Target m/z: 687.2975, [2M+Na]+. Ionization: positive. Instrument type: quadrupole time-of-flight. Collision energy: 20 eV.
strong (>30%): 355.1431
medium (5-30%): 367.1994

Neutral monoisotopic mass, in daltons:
332.1536
Which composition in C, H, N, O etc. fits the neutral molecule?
C18H21FN2O3
